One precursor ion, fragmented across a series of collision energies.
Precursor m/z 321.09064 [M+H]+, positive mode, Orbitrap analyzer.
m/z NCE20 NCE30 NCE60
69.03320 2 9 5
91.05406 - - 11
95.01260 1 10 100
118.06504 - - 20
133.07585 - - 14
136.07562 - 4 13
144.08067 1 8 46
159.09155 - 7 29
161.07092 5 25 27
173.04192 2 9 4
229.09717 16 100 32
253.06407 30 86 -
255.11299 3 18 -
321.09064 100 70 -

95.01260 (C5H3O2+) becomes the base peak at high energy, while 321.09064 (C15H17N2O4S+) holds that role at low energy.
- Which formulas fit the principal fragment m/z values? 255.11299 C15H15N2O2+, 253.06407 C11H13N2O3S+, 229.09717 C13H13N2O2+, 161.07092 C9H9N2O+, 159.09155 C10H11N2+, 144.08067 C10H10N+, 136.07562 C8H10NO+, 133.07585 C8H9N2+
- State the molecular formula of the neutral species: C15H16N2O4S
- Top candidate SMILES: Cc1ccc(N2CCCS2(=O)=O)cc1NC(=O)c1ccco1
